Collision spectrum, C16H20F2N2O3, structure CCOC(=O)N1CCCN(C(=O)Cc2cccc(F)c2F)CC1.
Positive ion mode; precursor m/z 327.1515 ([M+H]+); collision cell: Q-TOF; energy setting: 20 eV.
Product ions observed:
> 30 %: 127.0870; 281.1102; 327.1519. 5–30 %: 127.0357; 173.1289.
CCS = 168.3
